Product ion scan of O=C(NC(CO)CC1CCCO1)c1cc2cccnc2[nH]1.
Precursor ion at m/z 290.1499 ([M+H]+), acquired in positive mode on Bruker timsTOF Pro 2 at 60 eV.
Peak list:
    90.0350, 36 "C6H4N+"
    117.0456, 100 "C7H5N2+"
    144.0571, 5 "C8H6N3+"
    145.0405, 44 "C8H5N2O+"
CCS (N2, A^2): 171.6
